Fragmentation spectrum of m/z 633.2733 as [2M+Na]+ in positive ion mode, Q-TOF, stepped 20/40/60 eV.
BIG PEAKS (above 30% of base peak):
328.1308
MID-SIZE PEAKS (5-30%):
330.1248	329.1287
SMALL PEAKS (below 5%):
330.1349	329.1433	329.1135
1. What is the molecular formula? C12H23N3O4S
2. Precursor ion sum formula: C24H46N6NaO8S2+
